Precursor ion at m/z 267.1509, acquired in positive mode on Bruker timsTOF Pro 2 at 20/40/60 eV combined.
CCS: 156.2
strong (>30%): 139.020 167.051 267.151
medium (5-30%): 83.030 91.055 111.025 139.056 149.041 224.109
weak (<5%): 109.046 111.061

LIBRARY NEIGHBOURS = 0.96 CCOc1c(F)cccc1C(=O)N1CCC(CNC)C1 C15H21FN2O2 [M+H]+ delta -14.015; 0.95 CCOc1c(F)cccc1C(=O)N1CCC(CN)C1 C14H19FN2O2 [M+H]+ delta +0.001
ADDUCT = [M+H]+
FORMULA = C14H19FN2O2
PRECURSOR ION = C14H20FN2O2+
FRAGMENTS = 167.051 C9H8FO2+, 139.056 C8H8FO+, 139.020 C7H4FO2+, 111.025 C6H4FO+, 83.030 C5H4F+
DIAGNOSTIC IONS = 109.046 = fluorobenzyl
SMILES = c1(F)cccc(C(=O)N2CCCNCC2)c1OCC
NAME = 1-(2-ethoxy-3-fluorobenzoyl)-1,4-diazepane
